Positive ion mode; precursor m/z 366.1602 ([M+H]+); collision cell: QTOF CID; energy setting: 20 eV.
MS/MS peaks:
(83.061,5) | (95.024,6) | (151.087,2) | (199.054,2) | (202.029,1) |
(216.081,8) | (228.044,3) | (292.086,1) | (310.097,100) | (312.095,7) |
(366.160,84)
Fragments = 310.097 C12H16N5O3S+; 95.024 C4H3N2O+; 83.061 C4H7N2+
Neutral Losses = C4H8 (butene) to 310.097
Formula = C16H23N5O3S
Groups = amide, pyrazole
Smiles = Cn1cc(C2CS(=O)(=O)CCN2C(=O)c2cnn(C(C)(C)C)c2)cn1
